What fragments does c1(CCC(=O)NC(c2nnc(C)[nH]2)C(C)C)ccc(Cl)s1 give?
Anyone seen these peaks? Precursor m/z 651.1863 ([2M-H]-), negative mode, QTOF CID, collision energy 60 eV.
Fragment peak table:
strong (>30%): 109.0129 [C6H5S-] 153.1142 [C7H13N4-]
medium (5-30%): 136.0881 [C7H10N3-] 152.0162 [C7H6NOS-] 153.1195
CCS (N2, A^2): 249.5
